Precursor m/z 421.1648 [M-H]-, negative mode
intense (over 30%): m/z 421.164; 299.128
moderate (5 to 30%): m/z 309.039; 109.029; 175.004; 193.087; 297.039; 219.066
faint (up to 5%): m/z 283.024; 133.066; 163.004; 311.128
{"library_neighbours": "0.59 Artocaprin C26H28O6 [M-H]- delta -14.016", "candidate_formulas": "C25H26O6 (-2.0 ppm), C19H31ClO8 (+3.2 ppm), C20H29F3O4S (-4.2 ppm); 87 CHNOPSFCl formulas within 5 ppm", "formula": "C25H26O6", "fragments": "309.039 C17H9O6-, 299.128 C18H19O4-, 297.039 C16H9O6-, 283.024 C15H7O6-, 109.029 C6H5O2-", "rdbe": "13", "class": "Flavones", "np_class": "Shikimates and Phenylpropanoids > Flavonoids > Flavones", "groups": "phenol, benzene ring, prenyl", "name": "Mulberrin", "smiles": "CC(C)=CCc1c(-c2ccc(O)cc2O)oc2c(CC=C(C)C)c(O)cc(O)c2c1=O", "reported_from": "Morus alba, Artocarpus heterophyllus and 8 more", "instrument": "Orbitrap ID-X", "collision_energy": "stepped or merged NCE 20/45/60"}
